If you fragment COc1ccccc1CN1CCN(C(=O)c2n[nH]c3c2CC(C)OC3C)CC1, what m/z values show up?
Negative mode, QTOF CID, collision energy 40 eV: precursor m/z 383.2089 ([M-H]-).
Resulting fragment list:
ions <- data.frame(mz = c(68.0500, 105.0341, 107.0479, 107.0499, 107.0593, 107.0621, 121.0769, 217.1090, 233.1397, 277.1673, 339.1837, 383.2072),
  rel_int = c(5, 3, 2, 3, 4, 3, 100, 2, 72, 3, 43, 8))
CCS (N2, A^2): 208.1
